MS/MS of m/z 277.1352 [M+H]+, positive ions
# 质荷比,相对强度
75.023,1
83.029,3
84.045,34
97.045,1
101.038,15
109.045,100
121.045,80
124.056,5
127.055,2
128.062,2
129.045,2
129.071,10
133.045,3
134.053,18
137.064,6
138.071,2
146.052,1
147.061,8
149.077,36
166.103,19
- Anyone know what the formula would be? C15H17FN2O2
- Precursor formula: C15H18FN2O2+
- Annotate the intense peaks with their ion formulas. 149.077 C10H10F+, 121.045 C8H6F+, 109.045 C7H6F+
- Any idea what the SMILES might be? O=C1CCC(C(=O)NCC2(c3ccc(F)cc3)CC2)N1
- Instrument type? Bruker timsTOF Pro 2
- Collision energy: 40 eV
- CCS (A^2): 160.6
